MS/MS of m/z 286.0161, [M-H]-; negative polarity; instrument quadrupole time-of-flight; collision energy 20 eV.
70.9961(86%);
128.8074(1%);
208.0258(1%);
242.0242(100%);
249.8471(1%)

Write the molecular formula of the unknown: C12H8F3NO2S. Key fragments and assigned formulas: 242.0242 C11H7F3NS-. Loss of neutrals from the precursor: CO2 (carbon dioxide) to 242.0242. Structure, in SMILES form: Cc1nc(-c2ccc(C(F)(F)F)cc2)sc1C(=O)O.
